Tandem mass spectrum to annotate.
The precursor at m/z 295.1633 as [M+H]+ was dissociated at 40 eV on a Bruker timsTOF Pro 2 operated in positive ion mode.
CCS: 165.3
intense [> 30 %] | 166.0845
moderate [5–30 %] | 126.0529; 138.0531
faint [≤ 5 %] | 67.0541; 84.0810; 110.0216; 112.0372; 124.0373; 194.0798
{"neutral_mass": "294.1555", "precursor_ion": "C13H22F3N2O2+", "fragments": "166.0845 C7H11F3N+, 138.0531 C5H7F3N+, 126.0529 C4H7F3N+", "formula": "C13H21F3N2O2", "rdbe": "3", "groups": "amide, alcohol, tertiary amine, piperidine, trifluoromethyl", "smiles": "C1C(NC(=O)C2CCCN(CC(F)(F)F)C2)CC1(C)O"}
